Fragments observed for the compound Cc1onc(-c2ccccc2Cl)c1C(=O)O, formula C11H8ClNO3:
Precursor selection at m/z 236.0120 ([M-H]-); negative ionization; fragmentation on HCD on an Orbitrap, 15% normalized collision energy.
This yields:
30-100%: m/z 192.0218 / 82.0298
5-30%: m/z 126.9956 / 150.0114 / 236.0115
